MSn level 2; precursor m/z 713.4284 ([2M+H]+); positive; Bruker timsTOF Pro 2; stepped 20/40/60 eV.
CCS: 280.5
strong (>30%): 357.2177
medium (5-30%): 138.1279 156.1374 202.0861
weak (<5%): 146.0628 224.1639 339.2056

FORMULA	C21H28N2O3
NAME	5-{4-[(4aR,7aR)-2,2-dimethyl-octahydrocyclopenta[b][1,4]oxazin-4-yl]-4-oxobutyl}-2,3-dihydro-1H-indol-2-one
SMILES	CC1(C)CN(C(=O)CCCc2ccc3c(c2)CC(=O)N3)C2CCCC2O1
